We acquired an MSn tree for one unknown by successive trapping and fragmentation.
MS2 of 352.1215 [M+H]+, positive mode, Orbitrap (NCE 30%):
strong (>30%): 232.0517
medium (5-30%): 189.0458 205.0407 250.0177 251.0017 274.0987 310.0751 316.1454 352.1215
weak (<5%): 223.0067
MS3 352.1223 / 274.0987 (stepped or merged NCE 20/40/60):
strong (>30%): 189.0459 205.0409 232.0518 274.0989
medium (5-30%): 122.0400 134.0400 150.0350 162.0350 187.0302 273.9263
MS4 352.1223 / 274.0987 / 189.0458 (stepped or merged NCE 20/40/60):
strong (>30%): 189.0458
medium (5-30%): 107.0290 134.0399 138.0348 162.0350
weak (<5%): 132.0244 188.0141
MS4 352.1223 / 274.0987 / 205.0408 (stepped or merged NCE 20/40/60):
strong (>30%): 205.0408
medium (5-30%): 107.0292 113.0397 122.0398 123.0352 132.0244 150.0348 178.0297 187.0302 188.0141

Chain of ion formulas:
C17H20ClFN3O2+, minus C3H7Cl gives C14H13FN3O2+, minus C4H7NO gives C10H6FN2O+
So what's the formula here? C17H19ClFN3O2. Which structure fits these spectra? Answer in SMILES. CC(C)N(C(=O)c1cc(F)ccc1Oc1cncnc1Cl)C(C)C.
